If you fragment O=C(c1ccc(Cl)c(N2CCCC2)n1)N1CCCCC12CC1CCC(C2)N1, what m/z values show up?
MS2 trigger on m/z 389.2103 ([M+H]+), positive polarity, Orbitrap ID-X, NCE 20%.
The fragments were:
{147.1166 93 | 164.1432 45 | 179.1542 35 | 180.1383 57 | 226.0741 47 | 278.1057 80 | 372.1832 387 | 389.2097 999}
